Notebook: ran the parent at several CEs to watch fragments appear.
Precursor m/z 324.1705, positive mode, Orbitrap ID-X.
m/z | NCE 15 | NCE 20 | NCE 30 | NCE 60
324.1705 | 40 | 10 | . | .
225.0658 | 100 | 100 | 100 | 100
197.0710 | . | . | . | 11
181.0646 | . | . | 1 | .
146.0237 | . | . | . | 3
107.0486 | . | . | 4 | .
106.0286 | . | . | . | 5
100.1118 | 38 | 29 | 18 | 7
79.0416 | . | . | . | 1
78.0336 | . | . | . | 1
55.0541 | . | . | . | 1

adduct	[M+H]+
formula	C19H21N3O2
smiles	O=C(Nc1ccccc1C(=O)N1CCCCCC1)c1ccncc1
